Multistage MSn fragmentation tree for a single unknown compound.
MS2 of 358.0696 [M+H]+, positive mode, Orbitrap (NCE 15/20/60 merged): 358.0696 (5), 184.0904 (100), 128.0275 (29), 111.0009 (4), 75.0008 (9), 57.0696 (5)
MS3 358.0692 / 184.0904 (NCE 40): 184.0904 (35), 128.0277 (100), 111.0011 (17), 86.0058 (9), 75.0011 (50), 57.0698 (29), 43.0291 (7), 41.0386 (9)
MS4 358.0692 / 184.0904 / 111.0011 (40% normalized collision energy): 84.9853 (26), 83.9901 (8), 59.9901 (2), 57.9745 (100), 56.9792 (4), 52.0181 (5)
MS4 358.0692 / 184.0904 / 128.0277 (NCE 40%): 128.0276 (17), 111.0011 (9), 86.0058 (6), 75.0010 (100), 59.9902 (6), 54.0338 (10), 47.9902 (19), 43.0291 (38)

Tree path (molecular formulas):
C13H21BrN5S+, minus C5H7BrN2 gives C8H14N3S+, minus C4H11N gives C4H3N2S+
C13H21BrN5S+, minus C5H7BrN2 gives C8H14N3S+, minus C4H8 gives C4H6N3S+
FORMULA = C13H20BrN5S
SMILES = CCCCNc1nnc(CCn2nc(C)c(Br)c2C)s1
